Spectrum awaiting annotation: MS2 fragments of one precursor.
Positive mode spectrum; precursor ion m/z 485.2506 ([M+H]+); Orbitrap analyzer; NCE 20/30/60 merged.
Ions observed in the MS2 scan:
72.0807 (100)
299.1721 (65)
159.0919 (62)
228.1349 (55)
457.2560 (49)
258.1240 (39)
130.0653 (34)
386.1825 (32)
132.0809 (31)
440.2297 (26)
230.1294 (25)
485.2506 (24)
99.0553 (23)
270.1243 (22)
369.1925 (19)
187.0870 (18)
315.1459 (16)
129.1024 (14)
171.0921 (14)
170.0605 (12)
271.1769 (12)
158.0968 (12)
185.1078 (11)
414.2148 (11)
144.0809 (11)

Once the [M+H]+ adduct is accounted for, M = 485.2506 - 1.0073 = 484.2433 Da.
Mass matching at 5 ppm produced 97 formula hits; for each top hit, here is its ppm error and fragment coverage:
C24H32N6O5 -0.2 ppm, 100%
C22H34F2N6O2S +0.3 ppm, 100%
C23H38FN4O2PS -0.8 ppm, 100%
C24H38ClFN4OS -1.2 ppm, 97%
C18H33N10O4P +1.9 ppm, 100%
Candidate C24H32N6O5 preferred (-0.2 ppm, RDBE 12); candidates such as C18H33N10O4P achieve the same coverage only with more heteroatom kinds.
Assign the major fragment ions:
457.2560 C23H33N6O4+, loss of carbon monoxide (CO)
159.0919 C10H11N2+, loss of C14H22N4O5; tryptophan immonium
132.0809 C9H10N+, loss of C15H23N5O5
130.0653 C9H8N+, loss of C15H25N5O5; indolylmethyl (quinolinium)
72.0807 C4H10N+, loss of C20H23N5O5; valine immonium
Each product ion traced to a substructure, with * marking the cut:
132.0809 *Cc1c[nH]c2ccccc12
130.0653 *Cc1c[nH]c2ccccc12
Record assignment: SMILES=CC1NC(=O)CNC(=O)C(C(C)C)NC(=O)C(C)NC(=O)C(Cc2c[nH]c3ccccc23)NC1=O; formula=C24H32N6O5
Into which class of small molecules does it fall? Carboxylic acids and derivatives / Amino acids, peptides, and analogues
